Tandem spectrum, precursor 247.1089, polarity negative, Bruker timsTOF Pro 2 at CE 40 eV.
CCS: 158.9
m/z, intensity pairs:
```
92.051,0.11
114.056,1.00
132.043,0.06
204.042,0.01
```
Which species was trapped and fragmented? [M-H]-
Anyone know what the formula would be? C13H16N2O3
Can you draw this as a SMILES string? O=C(O)C1CCCN1C(=O)CCc1ccccn1
